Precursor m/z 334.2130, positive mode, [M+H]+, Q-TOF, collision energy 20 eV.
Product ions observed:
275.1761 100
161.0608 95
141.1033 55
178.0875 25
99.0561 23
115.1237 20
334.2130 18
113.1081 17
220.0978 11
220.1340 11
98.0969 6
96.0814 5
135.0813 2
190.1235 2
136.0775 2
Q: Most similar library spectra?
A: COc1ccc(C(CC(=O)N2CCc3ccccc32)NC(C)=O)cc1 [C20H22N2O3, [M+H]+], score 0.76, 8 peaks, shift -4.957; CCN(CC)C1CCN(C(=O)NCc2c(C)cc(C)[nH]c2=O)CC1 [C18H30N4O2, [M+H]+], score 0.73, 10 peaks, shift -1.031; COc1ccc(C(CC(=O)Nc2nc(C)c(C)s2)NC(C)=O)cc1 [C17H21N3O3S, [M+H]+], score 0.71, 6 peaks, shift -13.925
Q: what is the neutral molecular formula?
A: C18H27N3O3
Q: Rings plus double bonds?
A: 7
Q: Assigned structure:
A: COc1ccc(C(CC(=O)N2CCC(N)CC2C)NC(C)=O)cc1
